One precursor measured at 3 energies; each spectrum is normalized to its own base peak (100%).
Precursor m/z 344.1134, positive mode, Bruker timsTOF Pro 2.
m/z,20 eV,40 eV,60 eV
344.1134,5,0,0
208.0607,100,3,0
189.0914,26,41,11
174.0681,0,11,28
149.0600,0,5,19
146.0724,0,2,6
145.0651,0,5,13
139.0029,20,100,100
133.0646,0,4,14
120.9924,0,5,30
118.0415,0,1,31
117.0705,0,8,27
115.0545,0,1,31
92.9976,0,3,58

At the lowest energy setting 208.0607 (C10H10NO4+) is the base peak; at the highest, 139.0029 (C6H3O4+) is.
Which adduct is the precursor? [M+H]+. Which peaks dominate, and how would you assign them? 208.0607 C10H10NO4+; 189.0914 C12H13O2+; 174.0681 C11H10O2+; 149.0600 C9H9O2+; 145.0651 C10H9O+; 139.0029 C6H3O4+; 133.0646 C9H9O+; 120.9924 C6HO3+. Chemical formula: C18H17NO6. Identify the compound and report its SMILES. OC(=O)c1coc(C(=O)N2CCCC2c2ccc3c(c2)OCCO3)c1. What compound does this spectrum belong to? 5-[2-(2,3-dihydro-1,4-benzodioxin-6-yl)pyrrolidine-1-carbonyl]furan-3-carboxylic acid.
